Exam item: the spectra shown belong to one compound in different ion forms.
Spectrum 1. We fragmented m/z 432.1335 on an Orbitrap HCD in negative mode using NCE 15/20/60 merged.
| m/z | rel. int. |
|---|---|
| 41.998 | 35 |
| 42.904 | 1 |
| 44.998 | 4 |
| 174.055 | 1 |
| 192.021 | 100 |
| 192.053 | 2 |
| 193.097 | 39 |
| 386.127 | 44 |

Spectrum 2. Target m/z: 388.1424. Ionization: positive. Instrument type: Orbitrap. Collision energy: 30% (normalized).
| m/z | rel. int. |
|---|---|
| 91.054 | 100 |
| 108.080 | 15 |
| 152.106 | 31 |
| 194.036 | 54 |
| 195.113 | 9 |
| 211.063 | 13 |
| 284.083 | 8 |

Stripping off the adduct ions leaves 387.1353 from 432.1335 as [M+HCOO]-; 387.1351 from 388.1424 as [M+H]+.
1. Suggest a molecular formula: C20H22ClN3O3
2. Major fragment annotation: from the [M+H]+ precursor, 211.063 C10H12ClN2O+; 194.036 C10H9ClNO+; 152.106 C9H14NO+; 108.080 C7H10N+; 91.054 C7H7+
3. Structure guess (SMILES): O=C(NC1CC(=O)N(c2ccc(Cl)cc2)C1)N(CCO)Cc1ccccc1
